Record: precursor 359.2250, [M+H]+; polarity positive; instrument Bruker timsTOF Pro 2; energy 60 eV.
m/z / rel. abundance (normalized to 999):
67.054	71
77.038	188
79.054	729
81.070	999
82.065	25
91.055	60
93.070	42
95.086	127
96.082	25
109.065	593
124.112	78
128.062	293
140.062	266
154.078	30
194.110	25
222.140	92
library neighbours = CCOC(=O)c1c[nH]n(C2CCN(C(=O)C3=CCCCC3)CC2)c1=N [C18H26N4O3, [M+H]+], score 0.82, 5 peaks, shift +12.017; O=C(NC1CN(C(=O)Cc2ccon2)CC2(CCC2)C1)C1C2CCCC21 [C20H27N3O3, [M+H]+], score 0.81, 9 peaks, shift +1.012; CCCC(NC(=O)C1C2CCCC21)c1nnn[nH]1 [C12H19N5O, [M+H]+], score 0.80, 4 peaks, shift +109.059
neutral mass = 358.2169
candidate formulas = C20H27FN4O (+2.3 ppm), C16H33ClF2N2O2 (-6.0 ppm), C19H31FO5 (+6.1 ppm); 34 CHNOPSFCl formulas within 10 ppm
formula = C20H27FN4O
fragments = 109.065 C7H9O+, 81.070 C6H9+, 79.054 C6H7+
smiles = Cc1ncnc(N2CCCC23CCN(C(=O)C2C4CCCC42)CC3)c1F
